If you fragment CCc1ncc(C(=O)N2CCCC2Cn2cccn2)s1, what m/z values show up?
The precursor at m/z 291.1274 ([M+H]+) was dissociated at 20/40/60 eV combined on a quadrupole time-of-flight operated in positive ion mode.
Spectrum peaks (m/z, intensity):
strong (>30%): 223.091 [C11H15N2OS+] 112.022 [C5H6NS+]
medium (5-30%): 140.017 [C6H6NOS+] 291.129 [C14H19N4OS+]
